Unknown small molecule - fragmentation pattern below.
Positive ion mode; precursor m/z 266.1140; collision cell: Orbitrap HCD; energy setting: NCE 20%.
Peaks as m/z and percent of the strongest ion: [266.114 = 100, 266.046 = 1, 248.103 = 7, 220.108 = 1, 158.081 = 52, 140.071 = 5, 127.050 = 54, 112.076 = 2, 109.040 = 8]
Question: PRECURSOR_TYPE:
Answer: [M+H]+
Question: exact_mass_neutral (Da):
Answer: 265.1063
Question: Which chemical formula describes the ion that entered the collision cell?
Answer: C12H16N3O4+
Question: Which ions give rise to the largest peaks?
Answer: 248.103 C12H14N3O3+; 158.081 C7H12NO3+; 140.071 C7H10NO2+; 109.040 C5H5N2O+
Question: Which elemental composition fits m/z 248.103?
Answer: C12H14N3O3+
Question: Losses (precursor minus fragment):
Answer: H2O (water) to 248.103
Question: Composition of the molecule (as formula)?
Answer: C12H15N3O4
Question: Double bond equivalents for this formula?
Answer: 7
Question: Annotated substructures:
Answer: carboxylic acid; amide; pyrrolidine; imidazole
Question: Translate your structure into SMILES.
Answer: Cc1nc(C(=O)N2CC3COCC3(C(=O)O)C2)c[nH]1
Question: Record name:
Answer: rac-(3aR,6aR)-5-(2-methyl-1H-imidazole-4-carbonyl)-hexahydro-1H-furo[3,4-c]pyrrole-3a-carboxylic acid
